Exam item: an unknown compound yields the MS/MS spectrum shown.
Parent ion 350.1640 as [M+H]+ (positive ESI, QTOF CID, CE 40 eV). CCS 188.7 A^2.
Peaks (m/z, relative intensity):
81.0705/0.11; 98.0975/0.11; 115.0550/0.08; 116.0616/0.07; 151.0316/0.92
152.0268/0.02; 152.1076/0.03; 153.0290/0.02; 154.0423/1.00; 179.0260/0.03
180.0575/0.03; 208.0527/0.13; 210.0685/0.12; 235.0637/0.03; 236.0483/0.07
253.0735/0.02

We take [M+H]+, so the intact neutral weighs 350.1640 - 1.0073 = 349.1567 Da.
My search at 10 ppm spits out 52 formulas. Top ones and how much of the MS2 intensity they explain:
C18H24ClN3O2 +2.9 ppm, 100%
C17H24N3O3P +3.4 ppm, 100%
C16H20FN5O3 +4.9 ppm, 99%
C14H22F3N5S +5.5 ppm, 99%
While C18H24ClN3O2 and C17H24N3O3P explain an equal share of the peaks, the assignment goes to C18H24ClN3O2 (+2.9 ppm, RDBE 8).
Explaining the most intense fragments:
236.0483 C12H11ClNO2+, loss of C6H14N2
210.0685 C11H13ClNO+, loss of C7H12N2O
208.0527 C11H11ClNO+, loss of C7H14N2O
154.0423 C8H9ClN+, loss of C10H16N2O2
151.0316 C9H8Cl+, loss of C9H17N3O2
116.0616 C9H8+, loss of C9H17ClN3O2
115.0550 C9H7+, loss of C9H18ClN3O2
98.0975 C6H12N+, loss of C12H13ClN2O2
81.0705 C6H9+, loss of C12H16ClN3O2
Spectrum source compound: CN1C(=O)CC(C(=O)NC2CCCC2CN)C1c1cccc(Cl)c1, C18H24ClN3O2.
